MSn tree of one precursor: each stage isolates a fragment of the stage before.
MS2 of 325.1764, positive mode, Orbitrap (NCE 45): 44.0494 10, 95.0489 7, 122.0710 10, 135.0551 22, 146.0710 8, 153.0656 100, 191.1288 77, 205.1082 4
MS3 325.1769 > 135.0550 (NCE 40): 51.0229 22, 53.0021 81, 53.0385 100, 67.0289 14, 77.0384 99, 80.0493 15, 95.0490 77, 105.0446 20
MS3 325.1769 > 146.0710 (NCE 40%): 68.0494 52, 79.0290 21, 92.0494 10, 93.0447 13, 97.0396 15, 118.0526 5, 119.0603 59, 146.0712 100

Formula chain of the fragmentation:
C17H21N6O+ -(C10H14N4)-> C7H7N2O+
C17H21N6O+ -(C9H13N3O)-> C8H8N3+
- Precursor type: [M+H]+
- Chemical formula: C17H20N6O
- Assigned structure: O=C(c1cc(C2CC2)[nH]n1)N1CC2CN(c3ncccn3)CC2C1
